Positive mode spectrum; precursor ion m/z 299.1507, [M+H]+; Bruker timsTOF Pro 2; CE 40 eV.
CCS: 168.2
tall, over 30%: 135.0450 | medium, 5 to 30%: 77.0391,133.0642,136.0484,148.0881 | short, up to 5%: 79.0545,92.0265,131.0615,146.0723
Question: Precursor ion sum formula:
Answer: C16H19N4O2+
Question: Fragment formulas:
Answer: 148.0881 C8H10N3+; 135.0450 C8H7O2+; 79.0545 C6H7+; 77.0391 C6H5+
Question: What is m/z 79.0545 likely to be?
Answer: C6H7+
Question: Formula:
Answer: C16H18N4O2
Question: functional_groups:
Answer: amide; methoxy; aniline nitrogen; benzene ring; pyrrolidine
Question: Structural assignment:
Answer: COc1ccccc1C(=O)N1CCCC1c1ccc(N)nn1
